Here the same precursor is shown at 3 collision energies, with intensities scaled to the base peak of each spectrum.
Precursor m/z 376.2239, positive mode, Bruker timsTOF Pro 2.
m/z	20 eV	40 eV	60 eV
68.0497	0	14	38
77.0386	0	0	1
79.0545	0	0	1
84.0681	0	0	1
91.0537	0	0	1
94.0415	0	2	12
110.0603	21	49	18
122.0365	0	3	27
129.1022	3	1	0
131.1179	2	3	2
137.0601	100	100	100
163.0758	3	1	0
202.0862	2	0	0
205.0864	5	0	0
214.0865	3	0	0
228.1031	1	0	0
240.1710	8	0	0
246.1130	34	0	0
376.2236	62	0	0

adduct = [M+H]+
formula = C20H29N3O4
smiles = COc1cc(CN2CCN(CCO)CC2)ccc1OCc1c(C)noc1C
